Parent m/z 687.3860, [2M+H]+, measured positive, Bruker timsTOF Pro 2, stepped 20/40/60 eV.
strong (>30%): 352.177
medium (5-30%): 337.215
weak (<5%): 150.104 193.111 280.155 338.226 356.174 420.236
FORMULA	C19H25N3O3
FRAGMENTS	150.104 C8H12N3+
SMILES	CN1CCC(=O)Nc2cc(C(=O)N3CCC4OCCCC4C3)ccc21
